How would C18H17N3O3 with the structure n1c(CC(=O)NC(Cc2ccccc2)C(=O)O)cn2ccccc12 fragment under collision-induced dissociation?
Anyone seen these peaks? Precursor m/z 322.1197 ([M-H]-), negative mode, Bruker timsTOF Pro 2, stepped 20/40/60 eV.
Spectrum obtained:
{72.0090 = 4; 103.0559 = 15; 131.0618 = 2; 147.0455 = 30; 164.0720 = 100; 322.1192 = 22}
CCS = 178.6
